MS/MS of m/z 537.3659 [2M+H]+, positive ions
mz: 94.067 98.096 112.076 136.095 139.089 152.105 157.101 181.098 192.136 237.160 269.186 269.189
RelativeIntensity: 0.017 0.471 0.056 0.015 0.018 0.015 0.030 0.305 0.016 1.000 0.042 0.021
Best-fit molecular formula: C14H24N2O3. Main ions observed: 269.186 C14H25N2O3+; 237.160 C13H21N2O2+; 181.098 C9H13N2O2+; 112.076 C6H10NO+; 98.096 C6H12N+. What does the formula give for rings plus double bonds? 4. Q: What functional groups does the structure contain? amide; lactam; methoxy. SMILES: COC(C1CC1)C(C)NC(=O)C1CCCCC(=O)N1. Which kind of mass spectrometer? Bruker timsTOF Pro 2. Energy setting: 40 eV. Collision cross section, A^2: 244.0.
